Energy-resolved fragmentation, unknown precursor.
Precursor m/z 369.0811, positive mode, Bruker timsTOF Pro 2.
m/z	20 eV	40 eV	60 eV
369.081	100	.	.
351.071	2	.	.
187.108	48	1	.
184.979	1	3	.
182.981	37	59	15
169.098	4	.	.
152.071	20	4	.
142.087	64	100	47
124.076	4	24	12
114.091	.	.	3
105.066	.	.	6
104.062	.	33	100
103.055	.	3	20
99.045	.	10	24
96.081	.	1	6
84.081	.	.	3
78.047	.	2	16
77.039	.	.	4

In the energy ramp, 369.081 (C16H22BrN2O3+) starts as the base peak and 104.062 (C8H8+) ends as it.
Adduct	[M+H]+
Formula	C16H21BrN2O3
Smiles	CC(NC(=O)CN1CCCC(C(=O)O)C1)c1ccc(Br)cc1
